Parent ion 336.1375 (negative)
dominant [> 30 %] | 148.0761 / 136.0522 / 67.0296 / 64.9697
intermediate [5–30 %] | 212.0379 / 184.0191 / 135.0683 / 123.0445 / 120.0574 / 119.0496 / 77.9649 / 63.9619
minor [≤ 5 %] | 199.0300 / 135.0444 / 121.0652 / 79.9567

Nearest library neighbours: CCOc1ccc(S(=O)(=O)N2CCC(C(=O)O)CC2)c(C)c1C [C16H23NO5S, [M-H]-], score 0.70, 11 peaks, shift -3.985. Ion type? [M-H]-. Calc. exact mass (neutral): 337.1460. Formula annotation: C16H23N3O3S. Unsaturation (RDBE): 7. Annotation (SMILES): CCOc1ccc(S(=O)(=O)NCCCn2ccnc2)c(C)c1C. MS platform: Orbitrap ID-X. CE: 60% (normalized).
